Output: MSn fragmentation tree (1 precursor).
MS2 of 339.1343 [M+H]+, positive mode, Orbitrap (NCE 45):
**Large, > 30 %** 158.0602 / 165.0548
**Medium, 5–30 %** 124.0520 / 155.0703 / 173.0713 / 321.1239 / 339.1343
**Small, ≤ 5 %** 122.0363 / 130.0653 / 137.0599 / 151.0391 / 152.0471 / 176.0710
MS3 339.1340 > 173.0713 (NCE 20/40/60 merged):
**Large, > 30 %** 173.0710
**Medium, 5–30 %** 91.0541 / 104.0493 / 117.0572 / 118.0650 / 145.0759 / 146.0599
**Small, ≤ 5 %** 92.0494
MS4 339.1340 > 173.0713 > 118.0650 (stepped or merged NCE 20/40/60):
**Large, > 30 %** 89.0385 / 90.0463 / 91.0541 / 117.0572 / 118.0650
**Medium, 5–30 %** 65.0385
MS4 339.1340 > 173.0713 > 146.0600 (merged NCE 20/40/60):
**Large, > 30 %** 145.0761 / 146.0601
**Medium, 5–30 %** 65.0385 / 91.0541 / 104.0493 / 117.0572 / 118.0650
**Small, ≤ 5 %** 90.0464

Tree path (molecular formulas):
C19H19N2O4+ -(C9H10O3)-> C10H9N2O+ -(C2HNO)-> C8H8N+
C19H19N2O4+ -(C9H10O3)-> C10H9N2O+ -(CHN)-> C9H8NO+
Which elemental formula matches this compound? C19H18N2O4. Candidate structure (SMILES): COc1cc(OC)cc(C(=O)NCc2cncc(-c3ccco3)c2)c1.
